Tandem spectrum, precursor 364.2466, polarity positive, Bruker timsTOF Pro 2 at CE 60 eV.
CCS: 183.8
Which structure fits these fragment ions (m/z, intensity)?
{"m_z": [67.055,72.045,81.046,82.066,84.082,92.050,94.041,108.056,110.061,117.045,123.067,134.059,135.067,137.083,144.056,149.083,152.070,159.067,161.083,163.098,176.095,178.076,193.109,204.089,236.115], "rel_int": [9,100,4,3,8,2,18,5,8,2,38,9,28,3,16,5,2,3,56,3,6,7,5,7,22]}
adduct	[M+H]+
fragments	161.083 C8H9N4+; 135.067 C6H7N4+; 123.067 C5H7N4+; 94.041 C4H4N3+; 72.045 C3H6NO+
formula	C17H29N7O2
smiles	c1(N2CC(NC3CCN(C(=O)N(C)C)CC3)C(OC)C2)ccnc(N)n1
